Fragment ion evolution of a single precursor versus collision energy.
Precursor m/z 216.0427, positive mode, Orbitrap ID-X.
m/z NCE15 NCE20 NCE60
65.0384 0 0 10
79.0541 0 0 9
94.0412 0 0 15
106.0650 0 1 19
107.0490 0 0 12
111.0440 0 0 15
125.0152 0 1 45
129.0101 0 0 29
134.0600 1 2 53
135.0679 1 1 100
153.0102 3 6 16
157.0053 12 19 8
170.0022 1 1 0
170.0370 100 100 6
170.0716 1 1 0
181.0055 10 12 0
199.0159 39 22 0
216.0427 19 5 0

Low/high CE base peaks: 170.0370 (C8H9ClNO+) / 135.0679 (C8H9NO+).
1. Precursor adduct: [M+H]+
2. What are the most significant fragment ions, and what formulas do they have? 199.0159 C9H8ClO3+; 181.0055 C9H6ClO2+; 170.0370 C8H9ClNO+; 153.0102 C8H6ClO+; 135.0679 C8H9NO+; 134.0600 C8H8NO+; 129.0101 C6H6ClO+; 125.0152 C7H6Cl+
3. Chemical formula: C9H10ClNO3
4. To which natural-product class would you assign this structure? Amino acids and Peptides / Small peptides / Aminoacids
5. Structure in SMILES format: NC(Cc1ccc(O)c(Cl)c1)C(=O)O
6. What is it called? 3-Chloro-L-tyrosine
